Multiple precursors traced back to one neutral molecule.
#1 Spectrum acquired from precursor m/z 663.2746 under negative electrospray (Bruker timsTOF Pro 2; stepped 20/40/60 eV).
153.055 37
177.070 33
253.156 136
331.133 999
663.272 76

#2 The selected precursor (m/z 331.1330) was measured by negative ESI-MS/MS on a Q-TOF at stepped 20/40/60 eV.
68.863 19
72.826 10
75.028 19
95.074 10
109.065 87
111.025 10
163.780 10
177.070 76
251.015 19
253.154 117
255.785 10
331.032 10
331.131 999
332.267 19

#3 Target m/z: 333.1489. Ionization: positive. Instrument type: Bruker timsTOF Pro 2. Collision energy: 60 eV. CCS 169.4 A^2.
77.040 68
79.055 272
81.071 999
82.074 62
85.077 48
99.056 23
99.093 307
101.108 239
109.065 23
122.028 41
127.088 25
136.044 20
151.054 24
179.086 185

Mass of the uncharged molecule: 332.1409 from 663.2746 as [2M-H]-; 332.1403 from 331.1330 as [M-H]-; 332.1416 from 333.1489 as [M+H]+.
- What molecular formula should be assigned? C14H24N2O5S
- Fragment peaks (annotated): from the [2M-H]- precursor, 331.133 C14H23N2O5S-; 253.156 C13H21N2O3-; 177.070 C6H13N2O2S-; 153.055 C8H9O3-
- Proposed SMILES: C1CCC(C(=O)N2CCCN(S(C)(=O)=O)CC2)CC1C(=O)O
- Compound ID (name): 3-(4-methanesulfonyl-1,4-diazepane-1-carbonyl)cyclohexane-1-carboxylic acid
